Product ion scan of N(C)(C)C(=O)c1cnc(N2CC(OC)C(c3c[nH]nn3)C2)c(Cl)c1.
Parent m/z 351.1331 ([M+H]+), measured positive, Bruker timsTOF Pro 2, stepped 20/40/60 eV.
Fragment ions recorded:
Dominant, > 30 %: 80.0498 [C5H6N+] 112.0765 291.1009 351.1334 [C15H20ClN6O2+]
Intermediate, 5–30 %: 82.0655 [C5H8N+] 92.0502 262.0744 [C13H13ClN3O+] 306.1006
Ion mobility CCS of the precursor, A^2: 183.3
